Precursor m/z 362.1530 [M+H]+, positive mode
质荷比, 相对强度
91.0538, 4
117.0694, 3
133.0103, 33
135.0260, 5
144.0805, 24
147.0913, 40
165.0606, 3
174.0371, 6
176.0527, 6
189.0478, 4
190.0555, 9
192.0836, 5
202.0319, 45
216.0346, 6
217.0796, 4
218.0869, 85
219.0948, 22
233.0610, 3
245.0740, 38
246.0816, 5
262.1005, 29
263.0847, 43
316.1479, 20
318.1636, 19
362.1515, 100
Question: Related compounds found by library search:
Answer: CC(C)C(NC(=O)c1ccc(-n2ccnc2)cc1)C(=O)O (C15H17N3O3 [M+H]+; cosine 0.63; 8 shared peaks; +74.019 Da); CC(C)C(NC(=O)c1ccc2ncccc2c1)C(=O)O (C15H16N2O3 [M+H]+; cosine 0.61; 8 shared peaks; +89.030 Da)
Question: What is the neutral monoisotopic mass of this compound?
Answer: 361.1460
Question: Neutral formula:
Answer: C18H23N3O3S
Question: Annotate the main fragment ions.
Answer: 318.1636 C17H24N3OS+, 316.1479 C17H22N3OS+, 262.1005 C13H16N3OS+, 245.0740 C13H13N2OS+, 219.0948 C12H15N2S+, 218.0869 C12H14N2S+, 202.0319 C11H8NOS+, 190.0555 C10H10N2S+
Question: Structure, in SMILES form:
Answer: CCCc1cc(-c2nc(CC(=O)NC(C(=O)O)C(C)C)cs2)ccn1
Question: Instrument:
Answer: Orbitrap ID-X
Question: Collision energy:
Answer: NCE 20/45/60 merged
